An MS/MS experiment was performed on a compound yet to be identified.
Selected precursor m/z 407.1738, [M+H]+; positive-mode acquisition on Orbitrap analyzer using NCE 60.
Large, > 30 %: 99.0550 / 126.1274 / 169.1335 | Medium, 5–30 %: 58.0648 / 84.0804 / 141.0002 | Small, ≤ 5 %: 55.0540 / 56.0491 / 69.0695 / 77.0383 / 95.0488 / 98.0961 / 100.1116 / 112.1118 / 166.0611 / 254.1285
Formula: C19H26N4O4S
Groups: amide, tertiary amine, benzene ring, piperidine
Smiles: C(CS(=O)(=O)c1ccccc1)c1noc(C(=O)NCCN2CCC(C)CC2)n1
Name: 3-[2-(BENZENESULFONYL)ETHYL]-N-[2-(4-METHYLPIPERIDIN-1-YL)ETHYL]-1,2,4-OXADIAZOLE-5-CARBOXAMIDE
